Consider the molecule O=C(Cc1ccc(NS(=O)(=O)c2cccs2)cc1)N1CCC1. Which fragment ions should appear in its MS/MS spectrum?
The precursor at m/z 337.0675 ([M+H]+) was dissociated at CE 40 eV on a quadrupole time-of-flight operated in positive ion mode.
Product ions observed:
252.015:221 (C11H10NO2S2+)
190.111:999 (C11H14N2O+)
189.102:149 (C11H13N2O+)
146.957:408 (C4H3O2S2+)
132.045:194 (C8H6NO+)
106.066:669 (C7H8N+)
105.058:141 (C7H7N+)
84.044:303 (C4H6NO+)
Ion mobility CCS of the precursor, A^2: 183.1
